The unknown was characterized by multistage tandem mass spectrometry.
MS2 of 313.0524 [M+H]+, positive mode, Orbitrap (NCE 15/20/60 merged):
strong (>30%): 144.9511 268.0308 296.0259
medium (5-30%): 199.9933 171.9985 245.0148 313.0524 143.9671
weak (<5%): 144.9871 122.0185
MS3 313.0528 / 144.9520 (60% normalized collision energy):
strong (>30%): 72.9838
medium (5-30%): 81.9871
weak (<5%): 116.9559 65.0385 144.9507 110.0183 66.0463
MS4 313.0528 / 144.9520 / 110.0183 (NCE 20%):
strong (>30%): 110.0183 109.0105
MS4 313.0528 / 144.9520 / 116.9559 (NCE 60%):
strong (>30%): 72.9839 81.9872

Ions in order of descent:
C12H14ClN4O2S+, minus C7H12N4O gives C5H2ClOS+, minus CO gives C4H2ClS+
Molecular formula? C12H13ClN4O2S. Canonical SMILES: O=C(NC(C)(Cn1cccn1)C(N)=O)c1cscc1Cl. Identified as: 2-[(4-chlorothiophen-3-yl)formamido]-2-methyl-3-(1H-pyrazol-1-yl)propanamide.
